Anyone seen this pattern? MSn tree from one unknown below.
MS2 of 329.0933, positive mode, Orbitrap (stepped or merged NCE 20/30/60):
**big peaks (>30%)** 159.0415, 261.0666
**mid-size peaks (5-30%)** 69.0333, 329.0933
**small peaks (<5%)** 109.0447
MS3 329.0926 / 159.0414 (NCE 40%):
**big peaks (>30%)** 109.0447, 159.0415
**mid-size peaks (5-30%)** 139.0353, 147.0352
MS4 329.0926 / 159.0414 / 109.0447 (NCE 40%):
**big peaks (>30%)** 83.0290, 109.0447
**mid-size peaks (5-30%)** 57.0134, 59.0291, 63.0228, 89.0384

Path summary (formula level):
C15H16F3N2OS+, minus C7H10N2OS gives C8H6F3+, minus CF2 gives C7H6F+
Q: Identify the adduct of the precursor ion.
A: [M+H]+
Q: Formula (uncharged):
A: C15H15F3N2OS
Q: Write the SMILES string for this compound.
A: O=C(C1CC1)N1CCN=C1SCc1ccc(C(F)(F)F)cc1
Q: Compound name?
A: GNF-Pf-2365
